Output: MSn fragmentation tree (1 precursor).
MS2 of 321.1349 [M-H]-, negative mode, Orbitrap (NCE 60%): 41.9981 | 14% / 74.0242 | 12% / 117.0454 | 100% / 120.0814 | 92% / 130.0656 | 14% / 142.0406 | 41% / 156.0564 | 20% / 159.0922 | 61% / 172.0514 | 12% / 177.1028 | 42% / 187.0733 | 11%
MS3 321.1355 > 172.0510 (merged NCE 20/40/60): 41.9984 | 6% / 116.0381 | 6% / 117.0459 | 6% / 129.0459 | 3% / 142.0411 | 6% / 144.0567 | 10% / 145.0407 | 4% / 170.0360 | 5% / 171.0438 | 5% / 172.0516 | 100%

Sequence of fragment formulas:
C18H17N4O2- -(C9H11NO)-> C9H6N3O-
1. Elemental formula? C18H18N4O2
2. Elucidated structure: c12ccc(C(=O)NCC(=O)Nc3c(C)cccc3C)cc1cn[nH]2
